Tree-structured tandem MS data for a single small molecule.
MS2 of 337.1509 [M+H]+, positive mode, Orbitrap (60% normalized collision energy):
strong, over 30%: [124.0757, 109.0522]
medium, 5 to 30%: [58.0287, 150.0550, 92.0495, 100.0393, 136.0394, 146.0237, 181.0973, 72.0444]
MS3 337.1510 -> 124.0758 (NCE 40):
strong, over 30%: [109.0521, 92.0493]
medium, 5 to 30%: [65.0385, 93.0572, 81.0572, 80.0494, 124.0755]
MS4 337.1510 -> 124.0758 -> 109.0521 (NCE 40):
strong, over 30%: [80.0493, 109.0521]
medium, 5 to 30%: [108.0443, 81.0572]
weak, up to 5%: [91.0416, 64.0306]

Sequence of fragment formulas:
C15H21N4O5+ -(C8H11N3O4)-> C7H10NO+ -(CH3)-> C6H7NO+
FORMULA	C15H20N4O5
SMILES	CNC(=O)c1ccc(OC)c(NC(=O)CNC(=O)CNC(C)=O)c1
